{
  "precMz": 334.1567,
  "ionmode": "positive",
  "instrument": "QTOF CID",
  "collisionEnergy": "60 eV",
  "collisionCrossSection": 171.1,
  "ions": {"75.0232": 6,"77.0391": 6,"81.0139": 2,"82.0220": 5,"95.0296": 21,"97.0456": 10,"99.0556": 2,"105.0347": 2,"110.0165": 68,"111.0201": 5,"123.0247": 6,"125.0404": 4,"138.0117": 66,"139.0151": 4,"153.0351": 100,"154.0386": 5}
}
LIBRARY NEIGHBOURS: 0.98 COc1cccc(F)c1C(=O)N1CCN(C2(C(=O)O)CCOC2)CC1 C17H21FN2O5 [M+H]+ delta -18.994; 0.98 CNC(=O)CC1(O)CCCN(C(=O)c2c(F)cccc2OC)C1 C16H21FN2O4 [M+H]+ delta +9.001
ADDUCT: [M+H]+
FORMULA: C17H20FN3O3
GROUPS: amide; methoxy; benzene ring; aryl fluoride
SMILES: COc1cccc(F)c1C(=O)NC1CCC(Cc2nnc(C)o2)C1
